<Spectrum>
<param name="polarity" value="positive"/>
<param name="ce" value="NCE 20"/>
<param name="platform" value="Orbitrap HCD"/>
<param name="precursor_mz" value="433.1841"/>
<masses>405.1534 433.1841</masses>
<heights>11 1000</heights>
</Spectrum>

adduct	[M+H]+
formula	C22H23F3N4O2
precursor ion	C22H24F3N4O2+
smiles	Cc1cc(-c2nnc(C3CCC3)o2)c(C)n1CC(=O)NCc1ccccc1C(F)(F)F
